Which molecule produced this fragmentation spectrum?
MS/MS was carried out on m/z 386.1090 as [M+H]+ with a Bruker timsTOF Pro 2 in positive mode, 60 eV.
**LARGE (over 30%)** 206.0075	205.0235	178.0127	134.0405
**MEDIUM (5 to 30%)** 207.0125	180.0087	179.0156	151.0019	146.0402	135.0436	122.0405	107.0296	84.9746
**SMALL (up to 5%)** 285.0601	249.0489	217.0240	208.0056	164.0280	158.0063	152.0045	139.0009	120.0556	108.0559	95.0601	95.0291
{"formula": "C18H16FN5O2S", "groups": "amide, lactam, benzene ring, piperazine, pyrazole, thiazole, aryl fluoride", "name": "4-[2-(4-fluorophenyl)-1,3-thiazole-4-carbonyl]-1-(1-methyl-1H-pyrazol-4-yl)piperazin-2-one", "smiles": "Cn1cc(N2CCN(C(=O)c3csc(-c4ccc(F)cc4)n3)CC2=O)cn1"}
